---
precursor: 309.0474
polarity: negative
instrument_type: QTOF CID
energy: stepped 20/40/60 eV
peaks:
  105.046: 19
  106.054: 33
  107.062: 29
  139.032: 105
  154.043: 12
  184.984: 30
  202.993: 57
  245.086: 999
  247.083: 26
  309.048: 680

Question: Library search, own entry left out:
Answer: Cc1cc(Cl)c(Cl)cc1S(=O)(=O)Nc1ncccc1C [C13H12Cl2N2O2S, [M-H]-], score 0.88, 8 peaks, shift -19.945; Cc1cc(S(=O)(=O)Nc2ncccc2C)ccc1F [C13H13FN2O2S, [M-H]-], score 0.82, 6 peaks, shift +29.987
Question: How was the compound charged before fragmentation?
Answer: [M-H]-
Question: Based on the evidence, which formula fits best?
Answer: C14H15ClN2O2S
Question: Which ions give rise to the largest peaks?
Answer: 202.993 C8H8ClO2S-, 139.032 C8H8Cl-, 106.054 C6H6N2-
Question: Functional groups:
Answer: sulfonamide; benzene ring; pyridine; aryl chloride
Question: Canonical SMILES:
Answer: Cc1cc(S(=O)(=O)Nc2ncccc2C)c(C)cc1Cl
